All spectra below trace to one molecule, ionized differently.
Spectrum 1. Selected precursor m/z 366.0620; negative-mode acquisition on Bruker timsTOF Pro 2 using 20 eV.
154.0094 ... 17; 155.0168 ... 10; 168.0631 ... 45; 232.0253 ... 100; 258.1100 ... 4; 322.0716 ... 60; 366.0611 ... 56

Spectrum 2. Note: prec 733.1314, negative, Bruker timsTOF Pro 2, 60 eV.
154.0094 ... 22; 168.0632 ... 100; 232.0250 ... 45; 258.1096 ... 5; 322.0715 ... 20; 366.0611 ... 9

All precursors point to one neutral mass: 367.0693 from 366.0620 as [M-H]-; 367.0693 from 733.1314 as [2M-H]-.
What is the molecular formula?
C17H15F2NO4S
Major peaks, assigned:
from the [2M-H]- precursor, 322.0715 C16H14F2NO2S-, 232.0250 C9H8F2NO2S-, 168.0632 C9H8F2N-
Which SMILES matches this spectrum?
OC(=O)c1cc(S(=O)(=O)N2CCCc3c(F)cc(F)cc32)ccc1C
